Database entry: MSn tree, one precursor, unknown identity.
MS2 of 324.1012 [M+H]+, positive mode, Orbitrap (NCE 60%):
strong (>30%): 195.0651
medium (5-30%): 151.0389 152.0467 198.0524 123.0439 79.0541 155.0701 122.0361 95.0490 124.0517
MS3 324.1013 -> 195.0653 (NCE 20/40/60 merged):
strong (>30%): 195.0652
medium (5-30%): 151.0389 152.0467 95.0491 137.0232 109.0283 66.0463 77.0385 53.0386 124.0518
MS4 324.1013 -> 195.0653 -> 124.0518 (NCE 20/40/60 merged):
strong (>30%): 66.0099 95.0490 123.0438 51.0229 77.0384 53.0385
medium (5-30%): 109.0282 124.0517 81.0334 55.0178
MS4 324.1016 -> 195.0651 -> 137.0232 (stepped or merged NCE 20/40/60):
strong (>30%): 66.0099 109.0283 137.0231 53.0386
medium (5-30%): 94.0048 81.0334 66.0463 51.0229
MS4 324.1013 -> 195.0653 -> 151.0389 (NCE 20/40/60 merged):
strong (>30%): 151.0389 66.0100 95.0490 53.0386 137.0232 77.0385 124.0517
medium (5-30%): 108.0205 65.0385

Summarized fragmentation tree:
C14H18N3O4S+ -(C4H7N3S)-> C10H11O4+ -(C3H3O2)-> C7H8O2+
C14H18N3O4S+ -(C4H7N3S)-> C10H11O4+ -(C3H6O)-> C7H5O3+
C14H18N3O4S+ -(C4H7N3S)-> C10H11O4+ -(C2H4O)-> C8H7O3+
FORMULA: C14H17N3O4S
SMILES: c1c(OC)c(OC)cc(OC)c1C(=O)Nc1nnc(CC)s1
NAME: N-(5-ethyl-1,3,4-thiadiazol-2-yl)-2,4,5-trimethoxybenzamide
